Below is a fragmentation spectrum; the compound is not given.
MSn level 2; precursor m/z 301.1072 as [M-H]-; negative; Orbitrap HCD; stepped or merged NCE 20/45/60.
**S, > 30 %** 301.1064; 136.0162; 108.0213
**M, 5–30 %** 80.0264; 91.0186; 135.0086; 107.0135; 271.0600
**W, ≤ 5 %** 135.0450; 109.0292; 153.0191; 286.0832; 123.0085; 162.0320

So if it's [M-H]-, the molecule itself is 301.1072 + 1.0073 = 302.1145 Da.
Searched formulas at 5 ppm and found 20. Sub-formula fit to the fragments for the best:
C11H19N4O4P +0.3 ppm, 100%
C12H19ClN4O3 -0.3 ppm, 100%
C10H15FN6O4 +2.0 ppm, 100%
C15H20F2O2S -2.4 ppm, 100%
C17H18O5 -3.1 ppm, 100%
Candidate C17H18O5 preferred (-3.1 ppm, RDBE 9); candidates such as C11H19N4O4P achieve the same coverage only with more heteroatom kinds.
Consistent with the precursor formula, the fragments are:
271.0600 C15H11O5-, loss of C2H6
136.0162 C7H4O3-, loss of C10H13O2
135.0086 C7H3O3-, loss of C10H14O2
108.0213 C6H4O2-, loss of C11H13O3
107.0135 C6H3O2-, loss of C11H14O3
91.0186 C6H3O-, loss of C11H14O4
80.0264 C5H4O-, loss of C12H13O4
Suggested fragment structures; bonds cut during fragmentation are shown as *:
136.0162 *C(=O)c1ccc(O)cc1O
135.0086 *C(=O)c1ccc(O)cc1O
108.0213 *c1ccc(O)cc1O
107.0135 *c1ccc(O)cc1O
Note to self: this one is COc1cc(OC)cc(C(C)C(=O)c2ccc(O)cc2O)c1, C17H18O5.
